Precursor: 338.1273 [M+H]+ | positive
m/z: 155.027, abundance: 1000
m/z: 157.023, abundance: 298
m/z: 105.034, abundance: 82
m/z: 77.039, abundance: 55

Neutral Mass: 337.1193
Formula: C16H20ClN3O3
Fragments: 155.027 C8H8ClO+, 105.034 C7H5O+, 77.039 C6H5+
Groups: methoxy; secondary amine; benzene ring; pyrazole; aryl chloride
Smiles: COc1ccc(CNC2COCC2Oc2cnn(C)c2)cc1Cl
Instrument: Bruker timsTOF Pro 2
Collision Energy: 40 eV
Ccs: 178.9
